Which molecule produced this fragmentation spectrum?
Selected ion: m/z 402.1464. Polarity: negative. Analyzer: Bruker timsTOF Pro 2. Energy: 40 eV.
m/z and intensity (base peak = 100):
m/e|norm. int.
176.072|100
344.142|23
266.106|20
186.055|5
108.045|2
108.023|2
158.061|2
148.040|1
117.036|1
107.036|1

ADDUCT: [M-H]-
FORMULA: C23H21N3O4
SMILES: C(=O)(COc1ccc(N2CCCC2=O)cc1)Nc1ccc(Oc2ccncc2)cc1
